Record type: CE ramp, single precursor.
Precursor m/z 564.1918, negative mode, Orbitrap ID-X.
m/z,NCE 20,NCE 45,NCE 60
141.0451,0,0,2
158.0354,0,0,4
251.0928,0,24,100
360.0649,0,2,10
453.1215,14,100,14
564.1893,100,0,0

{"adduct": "[M-H]-", "fragments": "453.1215 C25H18ClN6O-", "formula": "C31H28ClN7O2", "smiles": "CN(C)CC=CC(=O)Nc1cccc(C(=O)Nc2cccc(Nc3ncc(Cl)c(-c4c[nH]c5ccccc45)n3)c2)c1", "name": "THZ2"}
